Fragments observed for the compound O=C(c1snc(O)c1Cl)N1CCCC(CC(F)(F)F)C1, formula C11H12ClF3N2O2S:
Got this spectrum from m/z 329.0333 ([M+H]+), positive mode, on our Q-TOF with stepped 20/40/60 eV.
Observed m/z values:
#Mass	rel. int. %
87.060	2
90.940	13
91.055	2
98.984	2
109.045	4
111.061	4
118.936	10
123.042	4
128.087	4
148.093	3
161.942	90
168.099	4
309.027	6
329.033	100
Ion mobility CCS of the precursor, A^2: 162.8
